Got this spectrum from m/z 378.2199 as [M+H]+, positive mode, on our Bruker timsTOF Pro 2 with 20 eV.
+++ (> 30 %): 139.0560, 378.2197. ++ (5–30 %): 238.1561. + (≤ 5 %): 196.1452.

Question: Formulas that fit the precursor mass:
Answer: C13H28FN9OS (+1.2 ppm), C20H28FN3O3 (+3.1 ppm), C14H29FN7O2P (+5.8 ppm); 43 CHNOPSFCl formulas within 10 ppm
Question: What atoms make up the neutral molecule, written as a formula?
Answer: C20H28FN3O3
Question: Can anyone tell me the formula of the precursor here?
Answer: C20H29FN3O3+
Question: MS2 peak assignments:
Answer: 139.0560 C8H8FO+
Question: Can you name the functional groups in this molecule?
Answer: amide; methoxy; tertiary amine; benzene ring; piperidine; piperazine; aryl fluoride
Question: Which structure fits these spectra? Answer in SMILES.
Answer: COc1ccc(CN2CCN(C(=O)C3CCN(C(C)=O)CC3)CC2)cc1F
Question: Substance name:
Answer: 1-(4-{4-[(3-fluoro-4-methoxyphenyl)methyl]piperazine-1-carbonyl}piperidin-1-yl)ethan-1-one
